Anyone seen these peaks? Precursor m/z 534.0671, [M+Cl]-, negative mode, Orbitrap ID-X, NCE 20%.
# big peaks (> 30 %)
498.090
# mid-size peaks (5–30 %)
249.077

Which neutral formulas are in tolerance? C24H20Cl2FN5O2 (-0.2 ppm), C17H16F3N9O4S (-4.2 ppm), C26H23Cl2NO5 (+4.7 ppm); 230 CHNOPSFCl formulas within 5 ppm. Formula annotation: C24H20Cl2FN5O2. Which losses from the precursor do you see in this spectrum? ClH (hydrogen chloride) to 498.090. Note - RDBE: 16. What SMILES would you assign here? Clc1cc(F)ccc1Nc1ncc(C)c(-c2c[nH]c(C(=O)NC(CO)c3cccc(Cl)c3)c2)n1. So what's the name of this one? VX-11e.
